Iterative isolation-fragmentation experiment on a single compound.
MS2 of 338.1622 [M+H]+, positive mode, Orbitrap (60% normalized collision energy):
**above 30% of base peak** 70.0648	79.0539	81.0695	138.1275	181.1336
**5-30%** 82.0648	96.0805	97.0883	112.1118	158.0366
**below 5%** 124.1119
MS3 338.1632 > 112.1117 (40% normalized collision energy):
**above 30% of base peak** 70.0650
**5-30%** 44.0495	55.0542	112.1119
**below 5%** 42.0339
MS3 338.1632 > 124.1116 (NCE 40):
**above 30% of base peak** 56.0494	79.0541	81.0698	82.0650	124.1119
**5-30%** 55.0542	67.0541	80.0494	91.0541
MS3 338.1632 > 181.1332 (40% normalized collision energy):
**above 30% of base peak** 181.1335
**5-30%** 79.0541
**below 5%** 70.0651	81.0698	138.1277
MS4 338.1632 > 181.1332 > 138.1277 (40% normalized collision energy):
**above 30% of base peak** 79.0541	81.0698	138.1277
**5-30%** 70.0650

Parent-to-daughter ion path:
C17H25ClN3O2+ -(C10H11ClN2O2)-> C7H14N+
C17H25ClN3O2+ -(C9H11ClN2O2)-> C8H14N+
C17H25ClN3O2+ -(C7H8ClNO)-> C10H17N2O+ -(CHNO)-> C9H16N+
1. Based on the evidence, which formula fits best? C17H24ClN3O2
2. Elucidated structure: COc1ccc(Cl)cc1NC(=O)NC1CC2CCCC(C1)N2C
